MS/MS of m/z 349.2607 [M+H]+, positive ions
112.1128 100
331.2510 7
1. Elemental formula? C19H32N4O2
2. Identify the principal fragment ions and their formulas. 331.2510 C19H31N4O+, 112.1128 C7H14N+
3. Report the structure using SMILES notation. n1cc(C(=O)NCC2(O)CCCCCC2)cn1CCN1CCCCC1
4. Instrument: Bruker timsTOF Pro 2
5. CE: 40 eV
6. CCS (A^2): 201.3
